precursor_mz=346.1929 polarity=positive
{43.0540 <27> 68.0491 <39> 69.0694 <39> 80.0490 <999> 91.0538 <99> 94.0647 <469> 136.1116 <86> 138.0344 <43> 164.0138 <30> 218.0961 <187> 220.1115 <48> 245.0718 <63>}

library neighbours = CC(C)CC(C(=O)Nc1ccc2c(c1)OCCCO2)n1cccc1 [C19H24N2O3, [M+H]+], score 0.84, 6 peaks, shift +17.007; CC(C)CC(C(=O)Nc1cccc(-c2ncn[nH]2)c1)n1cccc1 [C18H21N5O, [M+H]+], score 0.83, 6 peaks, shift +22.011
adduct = [M+H]+
formula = C19H24FN3O2
smiles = CC(C)CC(C(=O)Nc1ccc(F)c(C(=O)N(C)C)c1)n1cccc1
instrument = Orbitrap ID-X
collision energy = NCE 60
